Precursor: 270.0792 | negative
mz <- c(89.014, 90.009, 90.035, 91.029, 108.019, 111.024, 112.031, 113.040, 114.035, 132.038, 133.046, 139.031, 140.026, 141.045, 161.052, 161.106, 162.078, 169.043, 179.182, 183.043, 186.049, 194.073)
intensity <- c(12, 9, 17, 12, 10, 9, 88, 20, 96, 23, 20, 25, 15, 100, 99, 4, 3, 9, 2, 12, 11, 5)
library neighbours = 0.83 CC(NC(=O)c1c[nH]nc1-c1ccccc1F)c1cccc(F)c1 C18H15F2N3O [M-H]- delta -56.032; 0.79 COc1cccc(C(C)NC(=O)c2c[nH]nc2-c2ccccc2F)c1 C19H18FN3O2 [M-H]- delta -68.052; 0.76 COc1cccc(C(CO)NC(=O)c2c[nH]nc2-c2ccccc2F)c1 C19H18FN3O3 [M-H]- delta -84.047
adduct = [M-H]-
candidate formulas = C13H10FN5O (-1.7 ppm), C15H13NO4 (+7.4 ppm), C11H15FN3O2P (-7.8 ppm), C7H17N3O6S (+9.8 ppm), C13H13N5S (-9.9 ppm); 23 CHNOPSFCl formulas within 10 ppm
formula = C13H10FN5O
fragments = 186.049 C10H5FN3-, 183.043 C10H5N3O-, 161.052 C9H6FN2-, 141.045 C9H5N2-, 139.031 C9H3N2-, 108.019 C4H2N3O-, 90.009 C4N3-
smiles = O=C(Nc1cn[nH]c1)c1c[nH]nc1-c1ccccc1F
instrument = Bruker timsTOF Pro 2
collision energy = 60 eV
ccs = 172.2
